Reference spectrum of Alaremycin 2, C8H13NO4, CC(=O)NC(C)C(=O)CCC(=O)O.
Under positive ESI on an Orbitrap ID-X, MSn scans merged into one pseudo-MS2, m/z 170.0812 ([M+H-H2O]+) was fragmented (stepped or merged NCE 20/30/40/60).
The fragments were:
s, >30%: 67.0416, 82.0650, 100.0755, 128.0705, 142.0862, 170.0814
m, 5-30%: 55.0178, 83.0491
